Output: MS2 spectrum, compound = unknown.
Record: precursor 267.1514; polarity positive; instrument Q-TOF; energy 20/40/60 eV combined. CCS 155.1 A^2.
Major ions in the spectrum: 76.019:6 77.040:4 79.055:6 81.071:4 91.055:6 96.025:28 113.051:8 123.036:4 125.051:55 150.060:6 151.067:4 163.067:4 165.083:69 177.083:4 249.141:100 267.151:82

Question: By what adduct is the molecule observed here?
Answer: [M+H]+
Question: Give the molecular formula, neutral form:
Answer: C14H19FN2O2
Question: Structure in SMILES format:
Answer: OC1CCOCC1C1CCCN1c1ncccc1F
